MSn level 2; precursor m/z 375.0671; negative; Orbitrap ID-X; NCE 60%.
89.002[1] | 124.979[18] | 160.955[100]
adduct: [M-H]-
candidate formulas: C19H18Cl2N2O2 (-0.4 ppm), C13H15F2N4O5P (-1.2 ppm), C13H18ClF4N2O2P (+3.5 ppm), C15H10F6N4O (-4.0 ppm); 82 CHNOPSFCl formulas within 5 ppm
formula: C19H18Cl2N2O2
groups: amide, benzene ring, aryl chloride
smiles: CC(Oc1ccc(Cl)cc1Cl)C(=O)NN=C1CCCc2ccccc21
